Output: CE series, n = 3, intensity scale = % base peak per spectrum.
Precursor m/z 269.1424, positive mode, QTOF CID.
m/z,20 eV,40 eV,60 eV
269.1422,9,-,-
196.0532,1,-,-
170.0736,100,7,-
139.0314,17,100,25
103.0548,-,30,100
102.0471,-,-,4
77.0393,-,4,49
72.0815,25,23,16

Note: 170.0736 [C9H13ClN+] is the top peak at low CE, replaced by 103.0548 [C8H7+] once the energy is high.
adduct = [M+H]+
formula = C14H21ClN2O
smiles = CC(C)C(N)C(=O)N(C)CCc1ccc(Cl)cc1
